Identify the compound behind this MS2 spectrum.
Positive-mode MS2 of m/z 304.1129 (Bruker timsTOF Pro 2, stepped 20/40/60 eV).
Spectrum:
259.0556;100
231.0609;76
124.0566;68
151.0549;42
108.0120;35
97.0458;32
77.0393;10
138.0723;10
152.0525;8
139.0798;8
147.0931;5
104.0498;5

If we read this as [M+H]+, the neutral should be 304.1129 - 1.0073 = 303.1056 Da.
Note: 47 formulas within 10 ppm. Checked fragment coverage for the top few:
C10H12F3N7O +0.3 ppm, 100%
C12H18FN3O3S +1.1 ppm, 100%
C7H13F4N7O2 -3.5 ppm, 99%
C14H19ClFNO3 +6.2 ppm, 100%
C10H15F2N7S -7.1 ppm, 100%
Tied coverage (C12H18FN3O3S / C10H12F3N7O). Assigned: C12H18FN3O3S | +1.1 ppm | RDBE 5
Peak-by-peak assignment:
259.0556 C10H12FN2O3S+, loss of dimethylamine or ethylamine (C2H7N)
231.0609 C9H12FN2O2S+, loss of C3H7NO
151.0549 C9H8FO+, loss of C3H11N3O2S
138.0723 C8H9FN+, loss of C4H10N2O3S
124.0566 C7H7FN+, loss of C5H12N2O3S
108.0120 C2H6NO2S+, loss of C10H13FN2O
97.0458 C6H6F+, loss of C6H13N3O3S
Fragments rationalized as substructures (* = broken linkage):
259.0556 *S(=O)(=O)N(C)CC(=O)Nc1cc(C)ccc1F
124.0566 *Nc1cc(C)ccc1F
108.0120 *S(=O)(=O)N(C)C
97.0458 *c1ccc(F)c(*)c1
We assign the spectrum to 2-[(dimethylsulfamoyl)(methyl)amino]-N-(2-fluoro-5-methylphenyl)acetamide, formula C12H18FN3O3S, SMILES Cc1ccc(F)c(NC(=O)CN(C)S(=O)(=O)N(C)C)c1.
